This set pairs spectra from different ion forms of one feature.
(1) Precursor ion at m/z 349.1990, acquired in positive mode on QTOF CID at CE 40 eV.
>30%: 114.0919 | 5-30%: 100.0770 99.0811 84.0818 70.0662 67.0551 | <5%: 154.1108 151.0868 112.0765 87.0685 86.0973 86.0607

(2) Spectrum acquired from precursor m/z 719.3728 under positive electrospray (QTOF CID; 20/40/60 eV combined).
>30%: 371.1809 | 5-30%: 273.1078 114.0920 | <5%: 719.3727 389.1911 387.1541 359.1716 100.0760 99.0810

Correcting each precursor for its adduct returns 348.1917 from 349.1990 as [M+H]+; 348.1918 from 719.3728 as [2M+Na]+.
FORMULA	C16H24N6O3
FRAGMENTS	from the [M+H]+ precursor, 114.0919 C6H12NO+, 100.0770 C5H10NO+, 99.0811 C6H11O+, 70.0662 C4H8N+, 67.0551 C5H7+
SMILES	COC1(c2noc(-c3cn(CCN4CCOCC4)nn3)n2)CCCC1
